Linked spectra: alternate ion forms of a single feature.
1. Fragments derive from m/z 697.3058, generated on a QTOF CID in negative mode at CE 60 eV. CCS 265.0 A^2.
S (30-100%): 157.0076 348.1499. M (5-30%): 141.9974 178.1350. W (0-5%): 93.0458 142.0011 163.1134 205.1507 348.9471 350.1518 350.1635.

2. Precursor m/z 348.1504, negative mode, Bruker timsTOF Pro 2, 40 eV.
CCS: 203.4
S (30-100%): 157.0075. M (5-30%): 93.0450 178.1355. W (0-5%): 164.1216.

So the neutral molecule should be 349.1565 from 697.3058 as [2M-H]-, 349.1577 from 348.1504 as [M-H]-.
Formula: C16H23N5O2S
Fragments: from the [M-H]- precursor, 178.1355 C10H16N3-, 157.0075 C5H5N2O2S-, 93.0450 C5H5N2-
Smiles: CC(C)c1nc(CC2CCN(S(=O)(=O)c3cccnc3)CC2)n[nH]1
Name: 3-[(4-{[5-(propan-2-yl)-1H-1,2,4-triazol-3-yl]methyl}piperidin-1-yl)sulfonyl]pyridine
